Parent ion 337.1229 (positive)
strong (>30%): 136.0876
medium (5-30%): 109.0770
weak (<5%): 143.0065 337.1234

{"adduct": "[M+H]+", "candidate_formulas": "C16H18ClFN4O (+0.9 ppm), C9H20N8O2S2 (+1.7 ppm), C16H20F4OS (-4.4 ppm), C16H21ClN4S (-5.7 ppm); 77 CHNOPSFCl formulas within 10 ppm", "formula": "C16H18ClFN4O", "precursor_ion": "C16H19ClFN4O+", "fragments": "143.0065 C7H5ClF+", "groups": "amide, secondary amine, benzene ring, pyrazole, aryl fluoride, aryl chloride", "smiles": "CN(Cc1ccc(Cl)c(F)c1)C(=O)C1NCCc2c1cnn2C", "instrument": "Bruker timsTOF Pro 2", "collision_energy": "20/40/60 eV combined", "ccs": "180.8"}
